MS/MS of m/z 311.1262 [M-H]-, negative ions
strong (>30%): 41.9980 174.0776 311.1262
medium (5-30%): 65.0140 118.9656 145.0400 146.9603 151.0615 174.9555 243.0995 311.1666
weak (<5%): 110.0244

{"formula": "C15H16N6O2", "fragments": "243.0995 C11H11N6O-, 174.0776 C8H8N5-, 110.0244 C5H4NO2-, 65.0140 C3HN2-, 41.9980 CNO-", "smiles": "Cc1nccn1-c1cc(NCCNC(=O)c2ccco2)ncn1", "instrument": "Orbitrap ID-X", "collision_energy": "NCE 20/30/60 merged"}
